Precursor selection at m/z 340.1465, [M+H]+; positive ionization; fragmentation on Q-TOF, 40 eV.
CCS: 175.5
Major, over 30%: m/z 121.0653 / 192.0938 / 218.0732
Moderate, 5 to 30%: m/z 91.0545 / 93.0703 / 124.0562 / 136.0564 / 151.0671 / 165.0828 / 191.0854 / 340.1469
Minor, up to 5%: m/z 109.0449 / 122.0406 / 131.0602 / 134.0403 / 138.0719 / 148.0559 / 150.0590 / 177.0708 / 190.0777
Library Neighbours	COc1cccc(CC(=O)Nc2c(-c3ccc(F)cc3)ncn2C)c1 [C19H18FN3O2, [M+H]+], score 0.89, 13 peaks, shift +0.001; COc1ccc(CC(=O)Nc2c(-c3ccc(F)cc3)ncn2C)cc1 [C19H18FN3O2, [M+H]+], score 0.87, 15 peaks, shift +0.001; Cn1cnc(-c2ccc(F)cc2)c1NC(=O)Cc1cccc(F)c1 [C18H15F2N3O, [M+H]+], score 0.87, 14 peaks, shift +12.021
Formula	C19H18FN3O2
Diagnostic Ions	91.0545 = benzyl/tropylium
Groups	amide; methoxy; benzene ring; imidazole; aryl fluoride
Smiles	COc1ccccc1CC(=O)Nc1c(-c2ccc(F)cc2)ncn1C
